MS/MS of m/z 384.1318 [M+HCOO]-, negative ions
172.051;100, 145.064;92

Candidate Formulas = C17H17N5O3 (+1.3 ppm), C15H22N3O4P (-3.5 ppm), C16H22ClN3O3 (-4.0 ppm); 23 CHNOPSFCl formulas within 5 ppm
Formula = C17H17N5O3
Rdbe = 12
Smiles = COc1cccc(C(=O)Nc2ccc(C)c(-n3cnnn3)c2)c1OC
Instrument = Orbitrap ID-X
Collision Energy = 60% (normalized)
